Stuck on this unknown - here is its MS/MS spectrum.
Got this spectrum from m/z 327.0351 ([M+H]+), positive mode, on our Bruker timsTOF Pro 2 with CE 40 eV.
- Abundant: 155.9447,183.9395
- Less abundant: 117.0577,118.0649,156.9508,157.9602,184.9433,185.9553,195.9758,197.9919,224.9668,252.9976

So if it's [M+H]+, the molecule itself is 327.0351 - 1.0073 = 326.0278 Da.
Elemental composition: C13H15BrN2O3, +3.7 ppm, RDBE 7.
MS2 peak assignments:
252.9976 C10H10BrN2O+, loss of C3H6O2 (methyl acetate or propionic acid)
224.9668 C8H6BrN2O+, loss of C5H10O2
185.9553 C6H5BrNO+, loss of C7H11NO2
183.9395 C6H3BrNO+, loss of C7H13NO2
157.9602 C5H5BrN+, loss of C8H11NO3
155.9447 C5H3BrN+, loss of C8H13NO3
118.0649 C8H8N+, loss of C5H8BrNO3
117.0577 C8H7N+, loss of C5H9BrNO3
Assigned: 3-[1-(5-bromopyridin-3-yl)-N-cyclopropylformamido]-2-methylpropanoic acid / C13H15BrN2O3 / CC(CN(C(=O)c1cncc(Br)c1)C1CC1)C(=O)O
